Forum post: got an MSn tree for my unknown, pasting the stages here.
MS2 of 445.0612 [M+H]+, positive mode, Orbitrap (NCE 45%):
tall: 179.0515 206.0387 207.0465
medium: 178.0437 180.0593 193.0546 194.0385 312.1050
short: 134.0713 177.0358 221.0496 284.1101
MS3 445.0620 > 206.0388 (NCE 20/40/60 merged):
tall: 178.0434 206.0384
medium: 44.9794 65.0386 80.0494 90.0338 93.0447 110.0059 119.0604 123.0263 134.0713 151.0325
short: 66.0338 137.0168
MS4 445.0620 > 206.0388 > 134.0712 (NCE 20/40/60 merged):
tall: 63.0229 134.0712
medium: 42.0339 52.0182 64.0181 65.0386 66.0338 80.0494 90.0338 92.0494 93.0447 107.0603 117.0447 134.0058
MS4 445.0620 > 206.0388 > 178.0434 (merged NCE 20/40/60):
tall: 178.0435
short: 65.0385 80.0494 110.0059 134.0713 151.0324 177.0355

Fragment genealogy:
C17H16F3N4O3S2+ -(C8H8F3NO2S)-> C9H8N3OS+ -(CO)-> C8H8N3S+
Q: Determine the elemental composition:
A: C17H15F3N4O3S2
Q: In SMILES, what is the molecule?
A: Cc1nnc2sc(C(=O)NCc3ccc(S(=O)(=O)C(F)(F)F)cc3)c(N)c2c1C
